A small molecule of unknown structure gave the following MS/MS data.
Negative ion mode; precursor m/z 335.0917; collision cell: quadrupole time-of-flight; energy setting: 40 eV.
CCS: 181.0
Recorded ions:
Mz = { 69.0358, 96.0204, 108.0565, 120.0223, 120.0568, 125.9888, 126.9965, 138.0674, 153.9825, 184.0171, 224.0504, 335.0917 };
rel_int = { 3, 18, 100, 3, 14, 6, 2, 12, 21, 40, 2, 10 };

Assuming [M-H]-, subtracting the adduct gives 335.0917 + 1.0073 = 336.0990 Da for the neutral.
Mass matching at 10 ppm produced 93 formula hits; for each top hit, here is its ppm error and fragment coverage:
C15H17ClN4O3 +0.2 ppm, 100%
C14H17N4O4P +0.7 ppm, 100%
C10H14F2N6O5 -1.2 ppm, 100%
C10H18Cl2N8O +2.7 ppm, 100%
Both C15H17ClN4O3 and C14H17N4O4P account for the product ions equally. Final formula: C15H17ClN4O3 (+0.2 ppm, RDBE 9).
Observed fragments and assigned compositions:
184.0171 C8H7ClNO2-, loss of C7H9N3O
138.0674 C6H8N3O-, loss of C9H8ClNO2
120.0568 C6H6N3-, loss of C9H10ClNO3
108.0565 C5H6N3-, loss of C10H10ClNO3
96.0204 C3H2N3O-, loss of C12H14ClNO2
Fragment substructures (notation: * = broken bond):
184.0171 *NC(=O)c1ccc(OC)c(Cl)c1
138.0674 *C1CCOC1c1ncn[nH]1
96.0204 *OC(*)c1ncn[nH]1
So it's c1cc(OC)c(Cl)cc1C(=O)NCC1CCOC1c1ncn[nH]1, which fits C15H17ClN4O3.
Stereochemistry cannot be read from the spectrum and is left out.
